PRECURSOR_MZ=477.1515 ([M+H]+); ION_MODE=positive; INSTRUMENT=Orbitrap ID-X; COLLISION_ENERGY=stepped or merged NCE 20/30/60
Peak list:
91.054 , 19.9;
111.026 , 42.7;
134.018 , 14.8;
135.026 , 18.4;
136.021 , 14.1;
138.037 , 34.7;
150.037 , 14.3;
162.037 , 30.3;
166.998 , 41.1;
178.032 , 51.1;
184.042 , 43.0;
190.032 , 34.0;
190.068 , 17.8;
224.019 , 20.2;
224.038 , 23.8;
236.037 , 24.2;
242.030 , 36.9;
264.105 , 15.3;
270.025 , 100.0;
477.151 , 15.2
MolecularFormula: C23H28N2O5S2
Best-matching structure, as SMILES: C(CCc1ccccc1)(NC1CSC(c2cccs2)CN(CC(=O)O)C1=O)C(=O)OCC
Molecule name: Temocapril
